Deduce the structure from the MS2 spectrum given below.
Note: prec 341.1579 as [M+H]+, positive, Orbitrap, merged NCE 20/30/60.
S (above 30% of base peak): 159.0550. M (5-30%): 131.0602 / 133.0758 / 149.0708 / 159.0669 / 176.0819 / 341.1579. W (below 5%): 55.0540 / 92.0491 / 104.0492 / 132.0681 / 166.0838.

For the [M+H]+ case the neutral comes to 341.1579 - 1.0073 = 340.1506 Da.
Formula: C16H19F3N4O, -1.4 ppm, RDBE 8 (one of 26 candidates at 5 ppm).
Identify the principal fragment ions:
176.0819 C9H10N3O+, loss of C7H10F3N
159.0550 C9H7N2O+, loss of C7H13F3N2
133.0758 C8H9N2+, loss of C8H11F3N2O
131.0602 C8H7N2+, loss of C8H13F3N2O
Explained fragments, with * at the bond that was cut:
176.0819 *NC(=O)c1ccc2c(c1)ncn2C
159.0550 *C(=O)c1ccc2c(c1)ncn2C
133.0758 *c1ccc2c(c1)ncn2C
131.0602 *c1ccc2c(c1)ncn2C
The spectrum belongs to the C16H19F3N4O compound Cn1cnc2cc(C(=O)NC3CCN(CC(F)(F)F)CC3)ccc21.
